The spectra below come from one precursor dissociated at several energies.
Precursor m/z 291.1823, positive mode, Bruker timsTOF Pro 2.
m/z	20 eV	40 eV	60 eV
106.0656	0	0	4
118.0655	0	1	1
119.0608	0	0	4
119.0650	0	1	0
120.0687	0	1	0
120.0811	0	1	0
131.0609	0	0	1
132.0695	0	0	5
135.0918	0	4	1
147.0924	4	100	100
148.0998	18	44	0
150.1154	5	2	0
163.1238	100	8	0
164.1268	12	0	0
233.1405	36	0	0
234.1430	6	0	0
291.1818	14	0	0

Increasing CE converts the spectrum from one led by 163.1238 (C10H15N2+) to one led by 147.0924 (C9H11N2+).
1. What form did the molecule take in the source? [M+H]+
2. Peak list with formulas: 233.1405 C12H17N4O+, 163.1238 C10H15N2+, 148.0998 C9H12N2+, 147.0924 C9H11N2+
3. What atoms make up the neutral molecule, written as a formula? C15H22N4O2
4. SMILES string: CN(C)c1ccccc1N(C)Cc1nc(C(C)OC)no1
